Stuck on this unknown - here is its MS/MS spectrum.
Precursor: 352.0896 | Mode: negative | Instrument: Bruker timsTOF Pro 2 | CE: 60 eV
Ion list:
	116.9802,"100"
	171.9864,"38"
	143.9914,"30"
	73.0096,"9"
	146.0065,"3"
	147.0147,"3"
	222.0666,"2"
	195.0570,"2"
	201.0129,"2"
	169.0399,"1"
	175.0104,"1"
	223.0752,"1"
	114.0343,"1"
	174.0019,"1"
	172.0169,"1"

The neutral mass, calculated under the [M-H]- assumption, is 352.0896 + 1.0073 = 353.0969 Da.
Mass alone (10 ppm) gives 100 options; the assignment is C16H20ClN3O2S, error +1.1 ppm, RDBE 8.
Interpreting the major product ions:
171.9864 C9H2NOS-, loss of C7H17ClN2O
143.9914 C8H2NS-, loss of C8H17ClN2O2
Fragment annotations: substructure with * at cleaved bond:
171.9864 *C(=O)c1c[nH]cc1-c1ccc(*)s1
143.9914 *c1ccc(-c2c[nH]cc2*)s1
Result: (2S)-1-{4-[4-(5-chlorothiophen-2-yl)-1H-pyrrole-3-carbonyl]piperazin-1-yl}propan-2-ol | C16H20ClN3O2S | CC(O)CN1CCN(C(=O)c2c[nH]cc2-c2ccc(Cl)s2)CC1
